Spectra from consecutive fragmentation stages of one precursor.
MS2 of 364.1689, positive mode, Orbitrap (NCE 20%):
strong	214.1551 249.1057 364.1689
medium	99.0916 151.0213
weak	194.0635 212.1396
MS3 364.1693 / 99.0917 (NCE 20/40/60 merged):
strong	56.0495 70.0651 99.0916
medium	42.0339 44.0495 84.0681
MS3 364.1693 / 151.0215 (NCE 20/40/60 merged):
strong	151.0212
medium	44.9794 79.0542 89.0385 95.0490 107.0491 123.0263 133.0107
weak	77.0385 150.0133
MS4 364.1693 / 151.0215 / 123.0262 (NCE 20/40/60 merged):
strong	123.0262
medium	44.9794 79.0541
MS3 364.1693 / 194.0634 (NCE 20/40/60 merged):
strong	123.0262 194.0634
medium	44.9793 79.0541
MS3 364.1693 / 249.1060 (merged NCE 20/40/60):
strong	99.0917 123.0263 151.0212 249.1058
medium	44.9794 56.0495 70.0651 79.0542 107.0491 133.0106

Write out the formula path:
C18H26N3O3S+, minus C13H15NO3S gives C5H11N2+
C18H26N3O3S+, minus C10H19N3O2 gives C8H7OS+, minus CO gives C7H7S+
C18H26N3O3S+, minus C8H14N2O2 gives C10H12NOS+
C18H26N3O3S+, minus C5H9NO2 gives C13H17N2OS+
1. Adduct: [M+H]+
2. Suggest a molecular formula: C18H25N3O3S
3. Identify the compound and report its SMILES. O=C(CN1CCN(C(=O)C2CC2c2ccsc2)CC1)N1CCOCC1
